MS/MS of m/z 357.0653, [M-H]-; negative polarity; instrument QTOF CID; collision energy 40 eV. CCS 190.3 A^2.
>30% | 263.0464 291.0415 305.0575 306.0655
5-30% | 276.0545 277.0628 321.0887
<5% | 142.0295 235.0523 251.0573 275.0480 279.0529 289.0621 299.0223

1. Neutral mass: 358.0720
2. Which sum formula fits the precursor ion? C18H14ClN2O4-
3. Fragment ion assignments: 321.0887 C18H13N2O4-; 306.0655 C17H10N2O4-; 305.0575 C17H9N2O4-; 291.0415 C16H7N2O4-; 276.0545 C16H8N2O3-
4. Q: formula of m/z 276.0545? C16H8N2O3-
5. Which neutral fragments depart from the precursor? ClH (hydrogen chloride) to 321.0887
6. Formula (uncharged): C18H15ClN2O4
7. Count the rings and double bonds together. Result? 12
8. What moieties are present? phenol, methoxy, benzene ring, pyrimidine
9. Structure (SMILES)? COc1cc2nc(C(Cl)=Cc3ccc(O)cc3)[nH]c(=O)c2cc1OC
10. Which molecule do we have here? 2-[1-chloro-2-(4-hydroxyphenyl)ethenyl]-6,7-dimethoxy-3,4-dihydroquinazolin-4-one
